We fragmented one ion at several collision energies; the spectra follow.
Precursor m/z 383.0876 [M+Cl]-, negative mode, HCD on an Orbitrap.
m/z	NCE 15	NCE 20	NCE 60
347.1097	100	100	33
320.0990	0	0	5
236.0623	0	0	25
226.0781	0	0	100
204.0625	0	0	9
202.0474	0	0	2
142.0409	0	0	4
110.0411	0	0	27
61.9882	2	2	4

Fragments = 347.1097 C20H13F2N4-; 236.0623 C14H7FN3-; 110.0411 C6H5FN-
Formula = C20H14F2N4
Smiles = Fc1ccc(Nc2nc3ccccc3nc2Nc2ccc(F)cc2)cc1
